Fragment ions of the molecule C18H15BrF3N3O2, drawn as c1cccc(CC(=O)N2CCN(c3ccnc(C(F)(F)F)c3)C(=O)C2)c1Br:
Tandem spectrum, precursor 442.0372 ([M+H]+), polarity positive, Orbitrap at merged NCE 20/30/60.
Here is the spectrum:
56.049 29 C3H6N+
58.065 8 C3H8N+
71.060 6 C3H7N2+
85.076 3 C4H9N2+
148.037 7 C6H5F3N+
161.045 18
163.048 8 C6H6F3N2+
168.965 64 C7H6Br+
171.092 8 C11H11N2+
172.099 8 C11H12N2+
175.048 25 C7H6F3N2+
187.068 7
189.063 67 C8H8F3N2+
218.090 100 C9H11F3N3+
251.018 17 C11H12BrN2+
318.121 2 C17H15F3N3+
319.129 7 C17H16F3N3+
398.047 82 C17H16BrF3N3+
414.042 52 C17H16BrF3N3O+
442.036 99 C18H16BrF3N3O2+
